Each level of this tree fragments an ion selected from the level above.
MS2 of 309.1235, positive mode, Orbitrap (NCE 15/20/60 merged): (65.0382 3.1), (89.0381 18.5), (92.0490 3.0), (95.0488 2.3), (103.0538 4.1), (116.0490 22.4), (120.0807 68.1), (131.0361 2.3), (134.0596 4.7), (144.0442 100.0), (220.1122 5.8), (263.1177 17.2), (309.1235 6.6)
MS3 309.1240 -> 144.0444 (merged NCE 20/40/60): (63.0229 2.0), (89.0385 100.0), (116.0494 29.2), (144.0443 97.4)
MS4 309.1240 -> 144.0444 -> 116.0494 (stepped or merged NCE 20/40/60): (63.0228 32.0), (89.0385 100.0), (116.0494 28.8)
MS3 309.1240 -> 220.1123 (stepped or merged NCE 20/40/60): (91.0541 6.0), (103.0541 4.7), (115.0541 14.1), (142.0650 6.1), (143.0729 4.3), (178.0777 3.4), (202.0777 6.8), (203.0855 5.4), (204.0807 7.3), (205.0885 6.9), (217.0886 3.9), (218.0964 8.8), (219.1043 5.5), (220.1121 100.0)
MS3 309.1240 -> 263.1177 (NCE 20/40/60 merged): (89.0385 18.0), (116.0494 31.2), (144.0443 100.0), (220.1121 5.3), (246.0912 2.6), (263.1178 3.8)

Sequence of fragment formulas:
C18H17N2O3+ -(C9H11NO2)-> C9H6NO+ -(CO)-> C8H6N+
C18H17N2O3+ -(CH2O2)-> C17H15N2O+
adduct	[M+H]+
formula	C18H16N2O3
smiles	O=C(NC(Cc1ccccc1)C(=O)O)c1cc2ccccc2[nH]1
